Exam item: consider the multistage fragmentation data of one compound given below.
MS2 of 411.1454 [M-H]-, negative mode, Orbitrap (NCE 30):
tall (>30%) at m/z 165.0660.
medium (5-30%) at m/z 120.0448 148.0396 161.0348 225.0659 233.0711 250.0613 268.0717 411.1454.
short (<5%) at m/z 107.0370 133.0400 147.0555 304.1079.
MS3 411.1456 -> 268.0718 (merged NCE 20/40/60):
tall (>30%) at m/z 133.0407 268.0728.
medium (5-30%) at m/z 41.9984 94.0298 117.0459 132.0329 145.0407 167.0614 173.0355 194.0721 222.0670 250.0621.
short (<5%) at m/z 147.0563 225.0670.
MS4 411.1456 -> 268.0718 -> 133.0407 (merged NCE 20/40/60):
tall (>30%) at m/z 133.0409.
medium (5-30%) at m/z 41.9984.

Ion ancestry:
C24H19N4O3- -(C10H9N)-> C14H10N3O3- -(C7H5NO2)-> C7H5N2O-
formula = C24H20N4O3
smiles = O=C(CN1C(=O)c2cccnc2Oc2ccccc21)NCCc1c[nH]c2ccccc12
